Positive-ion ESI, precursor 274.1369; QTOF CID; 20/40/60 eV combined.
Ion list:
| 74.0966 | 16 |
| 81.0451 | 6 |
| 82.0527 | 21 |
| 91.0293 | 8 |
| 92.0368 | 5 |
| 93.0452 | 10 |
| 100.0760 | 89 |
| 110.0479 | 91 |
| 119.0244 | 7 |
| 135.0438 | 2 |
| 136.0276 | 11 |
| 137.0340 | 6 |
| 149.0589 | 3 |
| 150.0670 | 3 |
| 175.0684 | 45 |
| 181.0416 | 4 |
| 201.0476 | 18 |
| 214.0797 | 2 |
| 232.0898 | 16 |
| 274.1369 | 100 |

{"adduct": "[M+H]+", "formula": "C12H17F2N3O2", "rdbe": "5", "groups": "urea; pyridine", "smiles": "CC(C)N(C)C(=O)Nc1cccnc1OCC(F)F"}
